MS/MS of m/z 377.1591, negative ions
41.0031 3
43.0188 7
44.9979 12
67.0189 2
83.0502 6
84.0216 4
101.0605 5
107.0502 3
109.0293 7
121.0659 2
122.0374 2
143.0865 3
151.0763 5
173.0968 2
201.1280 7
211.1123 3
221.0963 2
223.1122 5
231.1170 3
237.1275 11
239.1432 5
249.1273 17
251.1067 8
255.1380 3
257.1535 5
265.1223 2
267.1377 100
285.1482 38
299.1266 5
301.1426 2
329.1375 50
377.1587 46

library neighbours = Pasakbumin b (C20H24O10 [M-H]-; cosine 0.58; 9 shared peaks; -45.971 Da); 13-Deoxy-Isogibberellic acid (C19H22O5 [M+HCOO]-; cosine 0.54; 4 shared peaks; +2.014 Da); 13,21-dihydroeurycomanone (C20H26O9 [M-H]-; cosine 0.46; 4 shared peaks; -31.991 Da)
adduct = [M-H]-
formula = C20H26O7
smiles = CC1CC2OCC3(O)CCC(O)C(C14CC(c1ccoc1)OC4=O)C23CO
name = challenge-201
instrument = Orbitrap ID-X, MSn scans merged into one pseudo-MS2
collision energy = stepped or merged NCE 20/30/40/60
